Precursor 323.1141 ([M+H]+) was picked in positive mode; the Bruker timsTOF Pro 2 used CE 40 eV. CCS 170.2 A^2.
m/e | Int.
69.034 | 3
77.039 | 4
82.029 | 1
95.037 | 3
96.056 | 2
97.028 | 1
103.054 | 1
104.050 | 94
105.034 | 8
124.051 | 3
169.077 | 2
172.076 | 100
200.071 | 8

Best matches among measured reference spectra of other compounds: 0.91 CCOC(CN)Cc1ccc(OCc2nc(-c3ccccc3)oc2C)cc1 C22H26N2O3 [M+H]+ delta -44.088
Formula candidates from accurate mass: C17H14N4O3 (+0.7 ppm), C9H15F5N4O3 (+1.2 ppm), C11H20Cl2N6O (-2.3 ppm), C13H20ClFN2O4 (-8.5 ppm), C14H24Cl2N2S (+9.6 ppm); 64 CHNOPSFCl formulas within 10 ppm
Provide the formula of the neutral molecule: C17H14N4O3
What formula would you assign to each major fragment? 172.076 C11H10NO+, 77.039 C6H5+
Please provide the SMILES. Cc1oc(-c2ccccc2)nc1Cc1nc(Cc2ccon2)no1
